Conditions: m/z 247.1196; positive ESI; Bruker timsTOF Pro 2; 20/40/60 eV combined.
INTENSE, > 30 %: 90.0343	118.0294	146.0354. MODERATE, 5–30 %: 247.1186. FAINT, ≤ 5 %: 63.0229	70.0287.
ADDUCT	[M+H]+
CANDIDATE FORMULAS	C12H14N4O2 (+2.6 ppm), C6H16F2N4O4 (-6.7 ppm), C7H14F4N4O (+7.9 ppm), C11H18O6 (+8.1 ppm); 11 CHNOPSFCl formulas within 10 ppm
FORMULA	C12H14N4O2
PRECURSOR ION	C12H15N4O2+
GROUPS	amide; benzene ring; morpholine
SMILES	CC1COCCN1C(=O)c1ccc2[nH]nnc2c1
NAME	5-(3-methylmorpholine-4-carbonyl)-1H-1,2,3-benzotriazole
